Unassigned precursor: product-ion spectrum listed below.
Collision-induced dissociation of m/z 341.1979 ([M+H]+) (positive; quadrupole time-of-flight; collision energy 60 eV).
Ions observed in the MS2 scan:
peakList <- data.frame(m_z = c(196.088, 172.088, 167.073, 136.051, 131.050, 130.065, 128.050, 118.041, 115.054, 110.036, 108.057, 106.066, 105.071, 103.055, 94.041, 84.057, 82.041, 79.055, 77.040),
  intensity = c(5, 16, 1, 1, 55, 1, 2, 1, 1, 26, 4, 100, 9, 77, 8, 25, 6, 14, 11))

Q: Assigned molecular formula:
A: C19H24N4O2
Q: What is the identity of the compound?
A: N-(1-cyclopentyl-1H-pyrazol-5-yl)-3-acetamido-3-phenylpropanamide
Q: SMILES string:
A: CC(=O)NC(CC(=O)Nc1ccnn1C1CCCC1)c1ccccc1
